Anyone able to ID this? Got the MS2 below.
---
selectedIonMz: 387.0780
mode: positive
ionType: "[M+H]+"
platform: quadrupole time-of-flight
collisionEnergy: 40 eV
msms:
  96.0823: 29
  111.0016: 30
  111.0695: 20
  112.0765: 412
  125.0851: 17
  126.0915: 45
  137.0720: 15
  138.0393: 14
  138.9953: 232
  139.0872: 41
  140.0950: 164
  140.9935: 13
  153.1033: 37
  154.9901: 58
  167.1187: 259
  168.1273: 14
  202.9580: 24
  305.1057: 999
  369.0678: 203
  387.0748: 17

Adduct [M+H]+ -> M = 387.0780 - 1.0073 = 386.0707 Da
Mass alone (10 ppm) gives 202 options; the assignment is C16H19ClN2O5S, error +1.0 ppm, RDBE 8.
Here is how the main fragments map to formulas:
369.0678 C16H18ClN2O4S+, loss of water (H2O)
167.1187 C9H15N2O+, loss of C7H5ClO4S
140.0950 C7H12N2O+, loss of C9H8ClO4S
138.9953 C7H4ClO+, loss of C9H16N2O4S
112.0765 C6H10NO+, loss of C10H10ClNO4S
Bond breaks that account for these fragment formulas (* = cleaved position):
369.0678 *C(=O)c1ccc(S(=O)(=O)N2CCC3(CCN(C)C3=O)CC2)cc1Cl
167.1187 *N1CCC2(CC1)CCN(C)C2=O
138.9953 *C(=O)c1ccc(*)cc1Cl
Final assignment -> 2-chloro-4-({2-methyl-1-oxo-2,8-diazaspiro[4.5]decan-8-yl}sulfonyl)benzoic acid, C16H19ClN2O5S, c1cc(S(=O)(=O)N2CCC3(CCN(C)C3=O)CC2)cc(Cl)c1C(=O)O
